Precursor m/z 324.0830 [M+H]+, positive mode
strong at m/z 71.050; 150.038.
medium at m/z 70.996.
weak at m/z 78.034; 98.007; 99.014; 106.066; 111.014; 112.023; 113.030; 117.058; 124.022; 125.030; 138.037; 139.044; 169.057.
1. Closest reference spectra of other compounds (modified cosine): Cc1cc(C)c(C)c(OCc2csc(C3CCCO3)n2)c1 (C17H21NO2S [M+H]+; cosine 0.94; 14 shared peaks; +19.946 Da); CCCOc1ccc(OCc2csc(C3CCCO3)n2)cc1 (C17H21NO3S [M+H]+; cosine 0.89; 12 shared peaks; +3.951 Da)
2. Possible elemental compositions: C14H12ClF2N5 (+2.5 ppm), C16H18ClNO2S (+3.2 ppm), C10H20ClF2NO4S (-3.8 ppm), C12H14N5O4P (-8.1 ppm), C8H15FN7O2PS (+8.6 ppm); 75 CHNOPSFCl formulas within 10 ppm
3. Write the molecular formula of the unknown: C16H18ClNO2S
4. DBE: 8
5. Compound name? 4-[(4-chloro-3-ethylphenoxy)methyl]-2-(oxolan-2-yl)-1,3-thiazole
6. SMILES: n1c(COc2ccc(Cl)c(CC)c2)csc1C1CCCO1
7. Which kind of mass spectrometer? Bruker timsTOF Pro 2
8. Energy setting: 60 eV
9. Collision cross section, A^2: 175.8
